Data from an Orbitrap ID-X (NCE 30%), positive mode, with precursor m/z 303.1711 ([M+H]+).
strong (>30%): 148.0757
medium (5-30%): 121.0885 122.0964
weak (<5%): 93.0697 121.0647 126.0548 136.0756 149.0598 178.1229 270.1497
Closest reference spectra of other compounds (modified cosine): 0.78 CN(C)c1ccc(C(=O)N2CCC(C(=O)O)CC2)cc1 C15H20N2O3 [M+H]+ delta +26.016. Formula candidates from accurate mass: C14H23FN2O4 (-1.2 ppm), C8H24FN6O3P (+2.2 ppm), C17H22N2O3 (+2.6 ppm), C11H24F2N2O5 (-5.0 ppm); 11 CHNOPSFCl formulas within 5 ppm. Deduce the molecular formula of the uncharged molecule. C17H22N2O3. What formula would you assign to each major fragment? 148.0757 C9H10NO+; 122.0964 C8H12N+; 121.0885 C8H11N+; 121.0647 C8H9O+.
